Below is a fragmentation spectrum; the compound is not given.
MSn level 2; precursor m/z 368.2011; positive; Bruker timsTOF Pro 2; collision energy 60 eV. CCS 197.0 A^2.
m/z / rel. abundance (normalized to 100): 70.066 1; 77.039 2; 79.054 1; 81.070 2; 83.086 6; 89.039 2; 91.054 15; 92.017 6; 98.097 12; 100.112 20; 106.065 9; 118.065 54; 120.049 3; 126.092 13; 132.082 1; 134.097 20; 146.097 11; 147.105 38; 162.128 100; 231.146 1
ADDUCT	[M+H]+
FORMULA	C18H29N3O3S
GROUPS	sulfonamide, urea, benzene ring
NAME	N-{[4-(diethylsulfamoyl)phenyl]methyl}azepane-1-carboxamide
SMILES	CCN(CC)S(=O)(=O)c1ccc(CNC(=O)N2CCCCCC2)cc1
